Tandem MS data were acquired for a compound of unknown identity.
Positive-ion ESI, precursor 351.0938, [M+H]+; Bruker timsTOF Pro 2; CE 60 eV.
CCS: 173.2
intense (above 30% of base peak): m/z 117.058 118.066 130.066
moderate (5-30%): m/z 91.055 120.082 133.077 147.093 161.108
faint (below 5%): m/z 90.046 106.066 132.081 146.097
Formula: C17H19ClN2O2S. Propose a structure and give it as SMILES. Cc1ccc(Cl)cc1S(=O)(=O)N1CCN(C)Cc2ccccc21. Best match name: 1-(5-chloro-2-methylbenzenesulfonyl)-4-methyl-2,3,4,5-tetrahydro-1H-1,4-benzodiazepine.
